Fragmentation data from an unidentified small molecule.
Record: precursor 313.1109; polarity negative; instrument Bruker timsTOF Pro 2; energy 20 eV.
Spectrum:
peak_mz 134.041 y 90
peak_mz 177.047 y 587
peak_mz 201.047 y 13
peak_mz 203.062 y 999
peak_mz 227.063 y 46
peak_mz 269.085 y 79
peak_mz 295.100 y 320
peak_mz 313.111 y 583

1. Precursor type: [M-H]-
2. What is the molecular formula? C16H15FN4O2
3. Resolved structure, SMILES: O=C(NC1CC(O)C1n1cccn1)c1cc2c(F)cccc2[nH]1
